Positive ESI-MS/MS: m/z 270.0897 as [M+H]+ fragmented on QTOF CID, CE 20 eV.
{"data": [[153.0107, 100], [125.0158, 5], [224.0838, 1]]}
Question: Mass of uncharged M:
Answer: 269.0819
Question: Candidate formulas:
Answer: C8H13F2N3O5 (+0.4 ppm), C13H16ClNO3 (+2.1 ppm), C11H12FN3O4 (+4.6 ppm), C8H16FN3O4S (-7.9 ppm); 25 CHNOPSFCl formulas within 10 ppm
Question: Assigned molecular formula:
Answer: C13H16ClNO3
Question: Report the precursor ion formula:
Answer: C13H17ClNO3+
Question: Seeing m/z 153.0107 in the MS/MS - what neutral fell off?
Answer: C5H11NO2
Question: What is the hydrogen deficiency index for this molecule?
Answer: 6
Question: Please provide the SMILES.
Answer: Cc1c(Cl)cccc1C(=O)NC(C(=O)O)C(C)C
